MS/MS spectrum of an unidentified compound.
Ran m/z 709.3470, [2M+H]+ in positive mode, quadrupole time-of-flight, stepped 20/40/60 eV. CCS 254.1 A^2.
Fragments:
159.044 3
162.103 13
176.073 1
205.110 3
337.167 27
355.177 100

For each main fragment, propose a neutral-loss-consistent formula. 355.177 C19H23N4O3+, 337.167 C19H21N4O2+, 162.103 C9H12N3+. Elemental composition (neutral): C19H22N4O3. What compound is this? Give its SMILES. c1(C2CC(O)C(CNC(=O)c3cc4cccc(C)c4o3)C2)nncn1C.
